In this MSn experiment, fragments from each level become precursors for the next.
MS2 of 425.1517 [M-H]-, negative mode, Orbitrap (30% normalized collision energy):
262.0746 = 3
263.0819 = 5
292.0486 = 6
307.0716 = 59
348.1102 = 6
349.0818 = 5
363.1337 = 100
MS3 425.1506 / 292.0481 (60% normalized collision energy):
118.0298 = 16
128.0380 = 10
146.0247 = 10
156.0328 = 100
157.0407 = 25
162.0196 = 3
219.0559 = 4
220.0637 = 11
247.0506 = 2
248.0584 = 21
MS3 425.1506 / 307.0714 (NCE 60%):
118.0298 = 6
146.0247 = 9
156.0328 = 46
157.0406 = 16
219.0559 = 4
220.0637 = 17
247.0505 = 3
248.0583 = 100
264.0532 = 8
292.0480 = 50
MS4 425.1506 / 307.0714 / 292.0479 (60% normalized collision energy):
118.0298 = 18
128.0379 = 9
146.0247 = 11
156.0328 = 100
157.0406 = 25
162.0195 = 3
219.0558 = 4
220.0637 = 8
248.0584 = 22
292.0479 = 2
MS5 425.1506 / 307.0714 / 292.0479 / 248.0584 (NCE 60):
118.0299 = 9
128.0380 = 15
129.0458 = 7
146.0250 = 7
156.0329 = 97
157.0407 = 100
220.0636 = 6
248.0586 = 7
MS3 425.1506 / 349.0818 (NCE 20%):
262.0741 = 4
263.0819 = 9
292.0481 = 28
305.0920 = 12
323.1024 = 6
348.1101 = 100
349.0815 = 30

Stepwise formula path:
C23H22FN2O5-, minus C6H11FO gives C17H11N2O4-, minus CH3 gives C16H8N2O4-, minus CO2 gives C15H8N2O2-
C23H22FN2O5-, minus C4H9F gives C19H13N2O5-
- Based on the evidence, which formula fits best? C23H23FN2O5
- Compound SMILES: c12cc(OC)ccc1n(C(C)=O)cc2C(=O)Nc1cc(C(=O)OC(C)(C)C)ccc1F
- Chemical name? CBP/p300-IN-1
